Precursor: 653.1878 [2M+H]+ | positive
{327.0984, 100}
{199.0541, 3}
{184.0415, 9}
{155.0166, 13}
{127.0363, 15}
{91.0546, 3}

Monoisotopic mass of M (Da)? 326.0901. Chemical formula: C15H16F2N2O2S. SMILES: CNS(=O)(=O)c1cccc(CNCc2c(F)cccc2F)c1. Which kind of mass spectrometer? Bruker timsTOF Pro 2. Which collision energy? 20/40/60 eV combined. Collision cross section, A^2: 227.6.
